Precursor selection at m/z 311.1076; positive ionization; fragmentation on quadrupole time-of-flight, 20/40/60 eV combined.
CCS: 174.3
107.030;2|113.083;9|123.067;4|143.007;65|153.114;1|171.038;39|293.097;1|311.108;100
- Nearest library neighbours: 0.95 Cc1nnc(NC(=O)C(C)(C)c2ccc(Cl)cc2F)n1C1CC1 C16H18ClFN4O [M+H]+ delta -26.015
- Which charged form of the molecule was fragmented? [M+H]+
- Proposed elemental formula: C14H16ClFN4O
- What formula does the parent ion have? C14H17ClFN4O+
- Annotation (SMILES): Cc1nc(NC(=O)C(C)(C)c2ccc(Cl)cc2F)nn1C
